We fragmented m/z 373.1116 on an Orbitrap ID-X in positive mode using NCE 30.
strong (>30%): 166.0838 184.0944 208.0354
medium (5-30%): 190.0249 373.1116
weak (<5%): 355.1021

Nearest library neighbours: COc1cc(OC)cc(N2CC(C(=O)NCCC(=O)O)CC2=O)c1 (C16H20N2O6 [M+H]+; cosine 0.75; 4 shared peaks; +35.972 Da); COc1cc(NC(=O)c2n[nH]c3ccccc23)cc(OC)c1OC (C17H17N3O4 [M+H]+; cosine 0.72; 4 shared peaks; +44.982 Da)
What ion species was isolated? [M+H]+
Formula: C15H15F3N4O4
Composition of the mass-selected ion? C15H16F3N4O4+
What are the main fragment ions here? 190.0249 C8H4N3O3+; 184.0944 C7H13F3NO+; 166.0838 C7H11F3N+
Identify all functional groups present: amide, alcohol, nitro, benzene ring, piperidine, pyrazole, trifluoromethyl
Deduced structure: O=C(c1n[nH]c2ccc([N+](=O)[O-])cc12)N1CCC(C(F)(F)F)C(CO)C1
